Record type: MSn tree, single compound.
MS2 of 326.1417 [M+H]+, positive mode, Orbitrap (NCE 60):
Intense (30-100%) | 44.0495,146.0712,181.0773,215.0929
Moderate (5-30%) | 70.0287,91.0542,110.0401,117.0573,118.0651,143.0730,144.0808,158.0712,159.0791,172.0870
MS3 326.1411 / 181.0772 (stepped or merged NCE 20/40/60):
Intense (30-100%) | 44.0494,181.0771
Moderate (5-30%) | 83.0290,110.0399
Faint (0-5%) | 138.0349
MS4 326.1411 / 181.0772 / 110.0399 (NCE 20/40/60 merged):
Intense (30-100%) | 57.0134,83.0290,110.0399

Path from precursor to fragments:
C17H17FN5O+, minus C8H7N3 gives C9H10FN2O+, minus C3H5NO gives C6H5FN+
1. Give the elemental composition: C17H16FN5O
2. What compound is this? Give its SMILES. O=C(NCCn1ccc(-c2ccccn2)n1)Nc1ccc(F)cc1
